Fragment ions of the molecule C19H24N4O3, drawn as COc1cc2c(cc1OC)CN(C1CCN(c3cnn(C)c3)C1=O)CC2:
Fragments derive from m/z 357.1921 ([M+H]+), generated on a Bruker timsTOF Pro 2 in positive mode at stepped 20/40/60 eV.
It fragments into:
357.193:999[C19H25N4O3+] 164.083:394[C8H10N3O+] 193.110:291[C9H13N4O+] 165.095:244 220.134:197[C13H18NO2+] 110.072:119[C5H8N3+] 178.088:108[C10H12NO2+] 179.108:99[C11H15O2+]
CCS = 192.5
